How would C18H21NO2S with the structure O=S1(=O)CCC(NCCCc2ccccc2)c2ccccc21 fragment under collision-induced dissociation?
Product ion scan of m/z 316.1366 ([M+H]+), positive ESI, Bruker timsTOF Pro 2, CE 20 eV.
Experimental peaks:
**0-5%** 119.086, 151.022
**5-30%** 91.055, 117.070, 135.027
**30-100%** 136.112, 181.032, 316.137
